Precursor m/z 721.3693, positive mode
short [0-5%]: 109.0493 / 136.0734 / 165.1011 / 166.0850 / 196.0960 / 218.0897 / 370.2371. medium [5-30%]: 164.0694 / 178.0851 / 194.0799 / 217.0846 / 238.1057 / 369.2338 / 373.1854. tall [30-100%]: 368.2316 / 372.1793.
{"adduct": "[2M+Na]+", "formula": "C19H27NO5", "name": "3-[N-(oxan-4-yl)-2-(2,4,6-trimethylphenoxy)acetamido]propanoic acid", "smiles": "Cc1cc(C)c(OCC(=O)N(CCC(=O)O)C2CCOCC2)c(C)c1", "instrument": "Bruker timsTOF Pro 2", "collision_energy": "60 eV", "ccs": "268.0"}
